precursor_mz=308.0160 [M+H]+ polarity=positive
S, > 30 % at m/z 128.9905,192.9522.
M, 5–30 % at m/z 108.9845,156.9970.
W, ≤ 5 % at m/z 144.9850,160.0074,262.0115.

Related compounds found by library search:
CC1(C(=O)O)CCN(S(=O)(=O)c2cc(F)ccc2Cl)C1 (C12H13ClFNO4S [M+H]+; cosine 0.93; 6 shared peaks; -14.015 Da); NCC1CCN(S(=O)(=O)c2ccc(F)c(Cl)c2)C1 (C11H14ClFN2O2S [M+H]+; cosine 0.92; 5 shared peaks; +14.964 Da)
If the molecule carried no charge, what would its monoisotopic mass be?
307.0081
What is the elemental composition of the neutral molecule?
C11H11ClFNO4S
Characteristic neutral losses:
CH2O2 (formic acid (or H2O + CO)) to 262.0115
Substructures:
carboxylic acid, sulfonamide, benzene ring, pyrrolidine, aryl fluoride, aryl chloride
Elucidated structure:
O=C(O)C1CCN(S(=O)(=O)c2cccc(Cl)c2F)C1
Instrument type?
Bruker timsTOF Pro 2
Energy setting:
40 eV
Collision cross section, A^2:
156.8
